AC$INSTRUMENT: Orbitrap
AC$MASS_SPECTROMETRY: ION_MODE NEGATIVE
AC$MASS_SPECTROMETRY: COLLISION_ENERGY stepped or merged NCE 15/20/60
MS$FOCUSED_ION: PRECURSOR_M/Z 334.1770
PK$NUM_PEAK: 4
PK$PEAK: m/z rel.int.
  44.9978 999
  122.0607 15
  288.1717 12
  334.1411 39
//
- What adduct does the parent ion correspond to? [M+HCOO]-
- Neutral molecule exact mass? 289.1790
- Neutral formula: C16H23N3O2
- Candidate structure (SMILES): COc1cc(CCNC(=O)C23CCCC2NCC3)ccn1
